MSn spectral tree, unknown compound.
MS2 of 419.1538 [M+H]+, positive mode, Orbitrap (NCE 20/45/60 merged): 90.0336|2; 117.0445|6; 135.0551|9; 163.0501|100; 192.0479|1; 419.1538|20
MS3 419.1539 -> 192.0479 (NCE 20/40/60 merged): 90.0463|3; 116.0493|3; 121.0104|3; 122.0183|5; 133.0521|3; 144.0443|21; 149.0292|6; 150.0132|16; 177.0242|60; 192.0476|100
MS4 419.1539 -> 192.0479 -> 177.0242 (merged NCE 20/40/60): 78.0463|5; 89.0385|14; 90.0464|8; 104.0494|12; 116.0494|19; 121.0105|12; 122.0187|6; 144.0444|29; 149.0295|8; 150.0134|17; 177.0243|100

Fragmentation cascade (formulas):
C23H23N4O2S+ -(C13H13N3O)-> C10H10NOS+ -(CH3)-> C9H7NOS+
Q: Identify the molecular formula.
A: C23H22N4O2S
Q: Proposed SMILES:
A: COc1ccccc1-c1csc(C2CCN(C(=O)c3cn4ccccc4n3)CC2)n1
